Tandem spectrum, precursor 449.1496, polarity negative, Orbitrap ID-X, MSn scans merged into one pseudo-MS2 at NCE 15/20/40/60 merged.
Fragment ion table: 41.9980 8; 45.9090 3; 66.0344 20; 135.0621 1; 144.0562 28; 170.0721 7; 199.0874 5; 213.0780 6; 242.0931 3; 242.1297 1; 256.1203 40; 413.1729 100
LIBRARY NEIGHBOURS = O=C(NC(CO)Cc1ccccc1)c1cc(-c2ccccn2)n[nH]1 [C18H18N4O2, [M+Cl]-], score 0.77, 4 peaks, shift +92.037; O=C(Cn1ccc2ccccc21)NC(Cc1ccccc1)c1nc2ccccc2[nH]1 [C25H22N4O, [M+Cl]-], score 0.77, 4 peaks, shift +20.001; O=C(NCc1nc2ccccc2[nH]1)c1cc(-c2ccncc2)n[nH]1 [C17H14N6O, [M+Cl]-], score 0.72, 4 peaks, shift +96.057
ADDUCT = [M+Cl]-
CANDIDATE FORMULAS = C23H22N6O2 (-0.5 ppm), C28H24F2O (+1.6 ppm), C17H32FO8P (-4.1 ppm); 68 CHNOPSFCl formulas within 5 ppm
FORMULA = C23H22N6O2
SMILES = O=C(Cc1c[nH]c2ccccc12)N1CCN(C(=O)c2cc(-c3ccncc3)n[nH]2)CC1
NAME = 2-(1H-INDOL-3-YL)-1-{4-[5-(PYRIDIN-4-YL)-1H-PYRAZOLE-3-CARBONYL]PIPERAZIN-1-YL}ETHAN-1-ONE
